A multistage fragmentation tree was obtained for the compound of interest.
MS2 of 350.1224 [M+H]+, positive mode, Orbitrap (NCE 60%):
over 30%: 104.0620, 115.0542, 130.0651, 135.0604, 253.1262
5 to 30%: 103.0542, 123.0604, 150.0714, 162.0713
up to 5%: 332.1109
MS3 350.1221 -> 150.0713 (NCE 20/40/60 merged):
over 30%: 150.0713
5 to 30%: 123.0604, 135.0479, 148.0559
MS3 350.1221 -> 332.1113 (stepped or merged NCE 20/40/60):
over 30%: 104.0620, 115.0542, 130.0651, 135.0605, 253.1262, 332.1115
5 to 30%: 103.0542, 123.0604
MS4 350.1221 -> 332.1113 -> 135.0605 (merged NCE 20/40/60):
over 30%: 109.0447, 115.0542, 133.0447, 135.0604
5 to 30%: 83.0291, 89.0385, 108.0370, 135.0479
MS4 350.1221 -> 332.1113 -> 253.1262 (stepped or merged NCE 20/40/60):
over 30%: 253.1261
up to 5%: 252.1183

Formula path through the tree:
C18H21FNO3S+ -(C9H12O3S)-> C9H9FN+
C18H21FNO3S+ -(H2O)-> C18H19FNO2S+ -(C9H11NO2S)-> C9H8F+
C18H21FNO3S+ -(H2O)-> C18H19FNO2S+ -(CH3O2S)-> C17H16FN+
Question: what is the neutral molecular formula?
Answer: C18H20FNO3S
Question: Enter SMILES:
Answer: C1CN(CC(O)c2ccc(S(C)(=O)=O)cc2)Cc2cc(F)ccc21
